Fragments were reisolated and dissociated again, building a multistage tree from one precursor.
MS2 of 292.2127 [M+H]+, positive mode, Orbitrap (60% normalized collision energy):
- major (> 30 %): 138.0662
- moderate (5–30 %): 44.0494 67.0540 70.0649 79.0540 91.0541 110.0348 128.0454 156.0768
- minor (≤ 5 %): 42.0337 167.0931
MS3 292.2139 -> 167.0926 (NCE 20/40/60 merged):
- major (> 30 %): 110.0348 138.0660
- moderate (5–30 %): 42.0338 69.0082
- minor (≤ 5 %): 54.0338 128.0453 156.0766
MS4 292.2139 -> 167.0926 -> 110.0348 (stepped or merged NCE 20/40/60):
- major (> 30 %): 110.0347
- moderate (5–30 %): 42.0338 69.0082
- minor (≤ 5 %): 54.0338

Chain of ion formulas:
C15H26N5O+ -(C8H15N)-> C7H11N4O+ -(C3H7N)-> C4H4N3O+
1. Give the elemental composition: C15H25N5O
2. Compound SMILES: CCn1nc(C)c(C(=O)N2CCC3(CCCN3C)CC2)n1
